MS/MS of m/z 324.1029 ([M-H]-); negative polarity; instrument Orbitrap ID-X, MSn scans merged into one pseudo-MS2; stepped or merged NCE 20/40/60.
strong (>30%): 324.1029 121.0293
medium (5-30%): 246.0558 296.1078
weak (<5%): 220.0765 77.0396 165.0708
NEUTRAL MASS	325.1103
FRAGMENTS	296.1078 C21H14NO-, 246.0558 C16H8NO2-, 220.0765 C15H10NO-, 77.0396 C6H5-
NEUTRAL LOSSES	CO (carbon monoxide) to 296.1078, C6H6 (benzene) to 246.0558, C7H4O (a benzoyl unit) to 220.0765
FORMULA	C22H15NO2
SMILES	O=C(c1ccccc1)c1c(-c2ccccc2)[nH]c2ccccc2c1=O
